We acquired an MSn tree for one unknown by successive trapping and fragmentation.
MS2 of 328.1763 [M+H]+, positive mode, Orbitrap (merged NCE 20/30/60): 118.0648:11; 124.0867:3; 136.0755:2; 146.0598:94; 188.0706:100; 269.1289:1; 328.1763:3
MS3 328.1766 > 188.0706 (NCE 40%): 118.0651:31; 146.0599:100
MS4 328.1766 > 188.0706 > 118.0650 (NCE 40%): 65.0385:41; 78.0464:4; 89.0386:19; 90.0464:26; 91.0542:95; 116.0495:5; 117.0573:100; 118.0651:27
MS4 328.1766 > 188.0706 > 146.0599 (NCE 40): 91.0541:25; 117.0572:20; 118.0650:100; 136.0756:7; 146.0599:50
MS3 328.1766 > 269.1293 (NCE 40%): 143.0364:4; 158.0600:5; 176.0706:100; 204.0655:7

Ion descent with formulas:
C17H22N5O2+ -(C6H12N4)-> C11H10NO2+ -(C3H2O2)-> C8H8N+
C17H22N5O2+ -(C6H12N4)-> C11H10NO2+ -(C2H2O)-> C9H8NO+
C17H22N5O2+ -(CH5N3)-> C16H17N2O2+
formula: C17H21N5O2
smiles: CCc1nc(C(C)NC(=O)c2ccc3c(c2)CCN3C(C)=O)n[nH]1
